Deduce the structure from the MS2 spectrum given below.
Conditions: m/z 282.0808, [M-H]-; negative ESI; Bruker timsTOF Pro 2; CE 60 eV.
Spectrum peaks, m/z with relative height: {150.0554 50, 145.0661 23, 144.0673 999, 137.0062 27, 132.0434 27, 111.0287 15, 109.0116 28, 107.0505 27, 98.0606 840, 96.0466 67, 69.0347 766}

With [M-H]- as the ion type, we get M = 282.0808 + 1.0073 = 283.0881.
Accurate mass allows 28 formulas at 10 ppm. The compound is C13H17NO4S (+0.9 ppm, 6 rings plus double bonds).
Fragment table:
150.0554 C8H8NO2-, loss of C5H8O2S
144.0673 C6H10NO3-, loss of C7H6OS
98.0606 C5H8NO-, loss of C8H8O3S
96.0466 C5H6NO-, loss of C8H10O3S
69.0347 C4H5O-, loss of C9H11NO3S
Here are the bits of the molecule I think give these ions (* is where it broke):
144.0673 *N1CCC(O)(C(=O)O)CC1
98.0606 *N1CCC(*)(O)CC1
96.0466 *N1CCC(*)(O)CC1
Best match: Cc1ccc(CC(=O)N2CCC(O)(C(=O)O)CC2)s1 [C13H17NO4S]
